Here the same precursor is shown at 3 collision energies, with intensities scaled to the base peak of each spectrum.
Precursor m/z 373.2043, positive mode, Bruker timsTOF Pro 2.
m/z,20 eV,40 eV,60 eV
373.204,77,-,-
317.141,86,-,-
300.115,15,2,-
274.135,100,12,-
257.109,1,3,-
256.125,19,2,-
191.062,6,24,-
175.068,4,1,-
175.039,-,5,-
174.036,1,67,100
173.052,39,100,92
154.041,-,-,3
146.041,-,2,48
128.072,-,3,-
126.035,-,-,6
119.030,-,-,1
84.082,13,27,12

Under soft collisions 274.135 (C15H17FN3O+) leads; under hard collisions 174.036 (C10H5FNO+) leads.
{"adduct": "[M+H]+", "fragments": "317.141 C16H18FN4O2+; 300.115 C16H15FN3O2+; 274.135 C15H17FN3O+; 256.125 C15H15FN3+; 191.062 C10H8FN2O+; 174.036 C10H5FNO+; 173.052 C10H6FN2+; 146.041 C9H5FN+", "formula": "C20H25FN4O2", "smiles": "C1CC(NC(=O)c2cc(F)cc3cccnc23)CCN1C(=O)NC(C)(C)C"}
